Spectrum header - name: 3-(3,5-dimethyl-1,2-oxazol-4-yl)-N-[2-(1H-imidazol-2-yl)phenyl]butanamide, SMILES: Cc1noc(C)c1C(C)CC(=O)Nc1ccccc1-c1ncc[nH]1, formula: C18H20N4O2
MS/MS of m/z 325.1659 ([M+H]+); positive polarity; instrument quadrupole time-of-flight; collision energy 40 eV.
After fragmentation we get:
| m/z | rel. int. |
|---|---|
| 82.0652 | 9 |
| 116.0498 | 2 |
| 124.0762 | 15 |
| 131.0609 | 5 |
| 143.0611 | 5 |
| 160.0877 | 100 |
| 183.0797 | 3 |
Ion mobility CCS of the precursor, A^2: 171.9
